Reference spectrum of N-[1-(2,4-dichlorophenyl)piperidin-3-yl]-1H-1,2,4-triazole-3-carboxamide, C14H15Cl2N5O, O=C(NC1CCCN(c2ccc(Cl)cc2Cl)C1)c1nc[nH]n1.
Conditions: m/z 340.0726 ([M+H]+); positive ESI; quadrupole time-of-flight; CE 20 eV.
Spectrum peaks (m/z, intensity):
m/z 179.094 ... 7, 228.035 ... 100 C11H12Cl2N+, 271.041 ... 7 C12H13Cl2N2O+, 340.073 ... 97 C14H16Cl2N5O+
CCS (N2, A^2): 174.9
